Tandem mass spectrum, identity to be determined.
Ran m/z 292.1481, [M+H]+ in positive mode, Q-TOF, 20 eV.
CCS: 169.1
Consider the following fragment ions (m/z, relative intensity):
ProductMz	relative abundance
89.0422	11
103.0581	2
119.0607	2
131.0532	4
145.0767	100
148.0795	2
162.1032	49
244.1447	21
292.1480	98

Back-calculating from [M+H]+, 292.1481 - 1.0073 yields a neutral mass of 291.1408 Da.
Filtering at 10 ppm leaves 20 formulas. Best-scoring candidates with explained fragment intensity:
C15H21N3OS +1.0 ppm, 100%
C13H26NO2PS -4.7 ppm, 100%
C14H26ClNOS -5.3 ppm, 100%
Both C15H21N3OS and C13H26NO2PS annotate the same product ions, yet the formula is C15H21N3OS (+1.0 ppm, RDBE 7).
Fragments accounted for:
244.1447 C14H18N3O+, loss of methanethiol (CH4S)
162.1032 C9H12N3+, loss of C6H10OS
145.0767 C9H9N2+, loss of C6H13NOS
131.0532 C6H11OS+, loss of C9H11N3
89.0422 C4H9S+, loss of C11H13N3O
Cleaved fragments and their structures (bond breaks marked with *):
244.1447 *C(CC)CC(=O)NC(C)c1nc2ccccc2[nH]1
162.1032 *NC(C)c1nc2ccccc2[nH]1
145.0767 *C(C)c1nc2ccccc2[nH]1
131.0532 *C(=O)CC(CC)SC
The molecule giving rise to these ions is CCC(CC(=O)NC(C)c1nc2ccccc2[nH]1)SC (C15H21N3OS).
